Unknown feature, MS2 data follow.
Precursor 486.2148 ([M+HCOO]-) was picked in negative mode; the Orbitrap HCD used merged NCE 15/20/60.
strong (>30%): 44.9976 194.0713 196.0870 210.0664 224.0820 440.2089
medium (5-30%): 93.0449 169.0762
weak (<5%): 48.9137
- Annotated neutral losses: CH2O2 (formic acid from the adduct) to 440.2089
- Deduce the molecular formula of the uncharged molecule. C26H27N5O2
- Please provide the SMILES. c1(=O)n(CC(=O)NC2CCN(Cc3ccccc3)CC2)c2cccnc2n1-c1ccccc1
- Library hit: N-(1-BENZYLPIPERIDIN-4-YL)-2-{2-OXO-3-PHENYL-1H,2H,3H-IMIDAZO[4,5-B]PYRIDIN-1-YL}ACETAMIDE
